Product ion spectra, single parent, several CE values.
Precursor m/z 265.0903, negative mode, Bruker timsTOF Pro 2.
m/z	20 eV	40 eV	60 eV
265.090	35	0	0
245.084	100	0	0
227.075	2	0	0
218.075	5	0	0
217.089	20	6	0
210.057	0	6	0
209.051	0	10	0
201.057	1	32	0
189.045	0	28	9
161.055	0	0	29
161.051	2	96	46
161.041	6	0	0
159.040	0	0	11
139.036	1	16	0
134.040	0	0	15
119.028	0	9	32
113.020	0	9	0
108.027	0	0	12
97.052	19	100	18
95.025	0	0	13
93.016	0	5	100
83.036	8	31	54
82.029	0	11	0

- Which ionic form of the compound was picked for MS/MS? [M-H]-
- Formula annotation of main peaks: 245.084 C12H10FN4O-, 217.089 C11H10FN4-, 201.057 C10H6FN4-, 139.036 C8H5F2-, 134.040 C8H5FN-, 97.052 C3H5N4-, 83.036 C2H3N4-
- Which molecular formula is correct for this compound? C12H12F2N4O
- Predicted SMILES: Cn1cnnc1NC(=O)CCc1cc(F)ccc1F
